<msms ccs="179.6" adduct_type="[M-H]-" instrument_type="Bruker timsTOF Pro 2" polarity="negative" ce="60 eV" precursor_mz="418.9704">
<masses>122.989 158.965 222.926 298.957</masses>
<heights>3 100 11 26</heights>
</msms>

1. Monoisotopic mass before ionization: 419.9772
2. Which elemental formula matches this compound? C15H14Cl2N2O4S2
3. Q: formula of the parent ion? C15H13Cl2N2O4S2-
4. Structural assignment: O=S(=O)(Nc1cc(Cl)ccc1Cl)c1cccc(S(=O)(=O)NC2CC2)c1
